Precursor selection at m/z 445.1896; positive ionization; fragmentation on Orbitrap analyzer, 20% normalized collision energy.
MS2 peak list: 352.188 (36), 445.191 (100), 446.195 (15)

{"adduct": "[M]+", "precursor_ion": "C20H27N7O3S+", "fragments": "352.188 C18H22N7O+", "formula": "C20H27N7O3S", "class": "Piperazines", "smiles": "CCS(=O)(=O)N1CCN(c2ccc(Nc3ncc(C(N)=O)c(NC4CC4)n3)cc2)CC1", "name": "Cerdulatinib"}
